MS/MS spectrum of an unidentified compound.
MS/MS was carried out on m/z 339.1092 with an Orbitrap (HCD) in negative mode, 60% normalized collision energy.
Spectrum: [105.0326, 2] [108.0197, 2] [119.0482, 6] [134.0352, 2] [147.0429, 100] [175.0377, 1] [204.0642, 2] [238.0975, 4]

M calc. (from [M-H]-): 339.1092 + 1.0073 = 340.1165 Da
Candidates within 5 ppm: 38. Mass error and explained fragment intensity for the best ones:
C12H17ClN8O2 +0.5 ppm, 100%
C11H17N8O3P +1.0 ppm, 100%
C12H16F4N4O3 +1.8 ppm, 100%
C17H16N4O4 -2.0 ppm, 100%
Rather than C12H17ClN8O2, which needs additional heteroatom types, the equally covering C17H16N4O4 is selected (-2.0 ppm, RDBE 12).
Annotated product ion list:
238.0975 C14H12N3O-, loss of C3H3NO3
147.0429 C7H5N3O-, loss of C10H10NO3
119.0482 C6H5N3-, loss of C11H10NO4
Here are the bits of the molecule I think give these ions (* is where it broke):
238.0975 *c1c(=O)cc(CCc2ccccc2)n2[nH]cnc12
147.0429 *Cc1cc(=O)c(*)c2nc[nH]n12
Identification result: Enarodustat (C17H16N4O4) with SMILES O=C(O)CNC(=O)c1c(=O)cc(CCc2ccccc2)n2[nH]cnc12.
